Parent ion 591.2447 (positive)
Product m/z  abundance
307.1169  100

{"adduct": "[2M+Na]+", "formula": "C15H16N4O2", "fragments": "307.1169 C15H16N4NaO2+", "instrument": "Bruker timsTOF Pro 2", "collision_energy": "20 eV", "ccs": "232.3"}
